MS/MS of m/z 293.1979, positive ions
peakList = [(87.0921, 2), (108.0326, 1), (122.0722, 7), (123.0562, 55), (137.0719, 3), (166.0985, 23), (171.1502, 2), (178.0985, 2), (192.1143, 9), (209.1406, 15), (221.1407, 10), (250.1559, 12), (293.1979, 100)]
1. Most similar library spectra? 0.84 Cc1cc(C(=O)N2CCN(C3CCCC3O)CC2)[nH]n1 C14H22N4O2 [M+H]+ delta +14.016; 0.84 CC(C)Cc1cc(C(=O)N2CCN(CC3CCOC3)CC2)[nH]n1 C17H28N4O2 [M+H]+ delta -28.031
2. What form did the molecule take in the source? [M+H]+
3. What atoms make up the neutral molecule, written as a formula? C15H24N4O2
4. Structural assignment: O1CCC(N2CCN(C(=O)c3cc(CC)n[nH]3)CC2)CC1
5. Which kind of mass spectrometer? Bruker timsTOF Pro 2
6. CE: stepped 20/40/60 eV
7. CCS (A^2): 176.1
